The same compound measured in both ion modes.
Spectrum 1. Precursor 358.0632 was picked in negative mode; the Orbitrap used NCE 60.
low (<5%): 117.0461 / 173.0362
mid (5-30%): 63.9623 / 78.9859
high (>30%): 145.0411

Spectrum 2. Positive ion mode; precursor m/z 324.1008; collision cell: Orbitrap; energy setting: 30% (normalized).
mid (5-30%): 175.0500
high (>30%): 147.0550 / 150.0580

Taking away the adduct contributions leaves 323.0938 from 358.0632 as [M+Cl]-; 323.0935 from 324.1008 as [M+H]+.
Question: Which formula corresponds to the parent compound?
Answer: C14H17N3O4S
Question: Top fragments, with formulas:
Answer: from the [M+Cl]- precursor, 173.0362 C9H5N2O2-, 145.0411 C8H5N2O-, 117.0461 C7H5N2-, 78.9859 CH3O2S-, 63.9623 O2S-
Question: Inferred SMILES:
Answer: C(=O)(Cn1c(=O)[nH]c2ccccc21)N1CCC(S(C)(=O)=O)C1
